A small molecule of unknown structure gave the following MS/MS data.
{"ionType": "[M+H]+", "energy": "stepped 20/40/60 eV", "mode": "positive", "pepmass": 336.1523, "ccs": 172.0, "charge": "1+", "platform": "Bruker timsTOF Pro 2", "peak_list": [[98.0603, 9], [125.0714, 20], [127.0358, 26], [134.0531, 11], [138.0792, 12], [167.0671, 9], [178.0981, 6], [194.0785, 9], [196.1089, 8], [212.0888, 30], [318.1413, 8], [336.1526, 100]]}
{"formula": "C17H19F2N3O2", "smiles": "n1c(O)cc(CC)nc1CN1CC(O)CC1c1cc(F)ccc1F"}
